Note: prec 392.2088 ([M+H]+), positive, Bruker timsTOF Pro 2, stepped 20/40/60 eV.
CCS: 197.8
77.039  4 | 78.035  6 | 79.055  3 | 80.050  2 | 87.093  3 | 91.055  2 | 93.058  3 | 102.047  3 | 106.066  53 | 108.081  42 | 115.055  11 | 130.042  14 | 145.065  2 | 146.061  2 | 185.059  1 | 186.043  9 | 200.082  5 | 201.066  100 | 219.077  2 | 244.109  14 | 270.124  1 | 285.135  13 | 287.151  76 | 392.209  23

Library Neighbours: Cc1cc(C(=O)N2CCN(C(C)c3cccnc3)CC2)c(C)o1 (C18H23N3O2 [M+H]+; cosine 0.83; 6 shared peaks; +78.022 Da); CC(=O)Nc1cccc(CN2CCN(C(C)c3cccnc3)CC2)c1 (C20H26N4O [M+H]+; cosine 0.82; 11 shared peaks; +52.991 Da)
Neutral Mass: 391.2008
Formula: C22H25N5O2
Fragments: 287.151 C15H19N4O2+, 285.135 C15H17N4O2+, 244.109 C13H14N3O2+, 201.066 C11H9N2O2+, 130.042 C7H4N3+, 108.081 C7H10N+, 106.066 C7H8N+, 78.035 C5H4N+
Smiles: COc1ccccc1-c1cc(C(=O)N2CCN(C(C)c3cccnc3)CC2)[nH]n1
